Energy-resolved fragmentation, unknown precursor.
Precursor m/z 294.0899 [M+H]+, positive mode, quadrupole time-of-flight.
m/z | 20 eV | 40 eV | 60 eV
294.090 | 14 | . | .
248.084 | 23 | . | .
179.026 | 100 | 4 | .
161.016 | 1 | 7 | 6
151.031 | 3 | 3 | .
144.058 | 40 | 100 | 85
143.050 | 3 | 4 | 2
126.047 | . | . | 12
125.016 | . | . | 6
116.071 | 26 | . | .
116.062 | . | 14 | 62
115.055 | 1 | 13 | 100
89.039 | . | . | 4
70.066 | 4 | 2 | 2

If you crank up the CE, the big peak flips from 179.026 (C10H8ClO+) to 115.055 (C9H7+).
Label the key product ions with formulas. 248.084 C14H15ClNO+, 179.026 C10H8ClO+, 126.047 C10H6+, 116.071 C5H10NO2+, 116.062 C9H8+, 115.055 C9H7+
Formula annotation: C15H16ClNO3
Best-matching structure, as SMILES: O=C(O)C1CCCN1C(=O)C1CC1c1ccccc1Cl
